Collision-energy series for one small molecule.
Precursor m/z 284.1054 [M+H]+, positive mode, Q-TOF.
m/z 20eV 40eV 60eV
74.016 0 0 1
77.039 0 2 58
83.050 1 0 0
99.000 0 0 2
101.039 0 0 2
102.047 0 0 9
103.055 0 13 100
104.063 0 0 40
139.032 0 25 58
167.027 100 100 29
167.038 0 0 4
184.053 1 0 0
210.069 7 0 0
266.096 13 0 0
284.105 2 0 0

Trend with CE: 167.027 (C9H8ClO+) dominant early, 103.055 (C8H7+) dominant late.
Which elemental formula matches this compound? C14H18ClNO3
Enter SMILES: Cc1cc(Cl)c(C(=O)NC(C)C(C)C(=O)O)cc1C
